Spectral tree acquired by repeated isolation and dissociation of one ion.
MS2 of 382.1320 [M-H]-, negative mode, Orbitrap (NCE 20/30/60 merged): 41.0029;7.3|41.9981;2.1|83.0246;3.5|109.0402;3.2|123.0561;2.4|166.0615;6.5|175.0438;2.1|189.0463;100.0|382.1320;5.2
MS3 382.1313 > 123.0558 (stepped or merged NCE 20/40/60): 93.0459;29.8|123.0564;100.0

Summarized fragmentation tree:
C19H17FN5O3- -(C13H10FN3O2)-> C6H7N2O-
State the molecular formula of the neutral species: C19H18FN5O3
Annotation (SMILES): Cc1cc(=O)n(CC(=O)NCCn2nc(-c3ccc(F)cc3)ccc2=O)cn1
